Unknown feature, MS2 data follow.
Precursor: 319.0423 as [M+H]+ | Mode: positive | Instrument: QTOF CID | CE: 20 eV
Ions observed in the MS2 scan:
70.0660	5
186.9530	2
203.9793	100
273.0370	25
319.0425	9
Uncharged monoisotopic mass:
318.0344
Peak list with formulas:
273.0370 C10H13N2O3S2+, 203.9793 C6H6NO3S2+, 70.0660 C4H8N+
Fragment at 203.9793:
C6H6NO3S2+
Neutral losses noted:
CH2O2 (formic acid (or H2O + CO)) to 273.0370
Candidate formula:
C11H14N2O5S2
What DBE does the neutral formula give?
6
Deduced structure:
Cc1sc(C(=O)N2CCCC2C(=O)O)cc1S(N)(=O)=O
Record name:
1-(5-methyl-4-sulfamoylthiophene-2-carbonyl)pyrrolidine-2-carboxylic acid
